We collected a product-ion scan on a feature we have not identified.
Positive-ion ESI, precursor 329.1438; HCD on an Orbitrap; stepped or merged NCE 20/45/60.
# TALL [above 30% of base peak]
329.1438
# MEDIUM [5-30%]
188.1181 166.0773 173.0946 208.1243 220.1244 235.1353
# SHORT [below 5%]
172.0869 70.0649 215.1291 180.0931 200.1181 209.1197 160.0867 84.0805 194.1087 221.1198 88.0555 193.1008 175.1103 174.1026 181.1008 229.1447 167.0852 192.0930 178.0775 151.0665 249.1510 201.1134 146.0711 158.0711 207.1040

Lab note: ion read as [M+H]+, so M = 329.1438 - 1.0073 = 328.1365 Da.
Taking C14H21FN4O2S from the 22 candidates at 5 ppm (-1.2 ppm error, RDBE 6).
Which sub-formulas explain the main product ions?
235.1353 C12H16FN4+, loss of C2H6O2S
220.1244 C12H15FN3+, loss of C2H7NO2S
208.1243 C11H15FN3+, loss of C3H7NO2S
188.1181 C11H14N3+, loss of C3H8FNO2S
173.0946 C10H11N3+, loss of C4H11FNO2S
172.0869 C10H10N3+, loss of C4H12FNO2S
166.0773 C8H9FN3+, loss of C6H13NO2S
It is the C14H21FN4O2S compound drawn as CN(C1CCN(c2ncnc(C3CC3)c2F)CC1)S(C)(=O)=O.
